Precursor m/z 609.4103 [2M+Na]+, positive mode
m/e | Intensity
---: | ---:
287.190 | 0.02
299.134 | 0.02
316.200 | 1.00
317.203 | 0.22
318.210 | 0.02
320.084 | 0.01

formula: C16H27N3O2
precursor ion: C32H54N6NaO4+
fragments: 316.200 C16H27N3NaO2+
instrument: Bruker timsTOF Pro 2
collision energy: 60 eV
ccs: 250.3
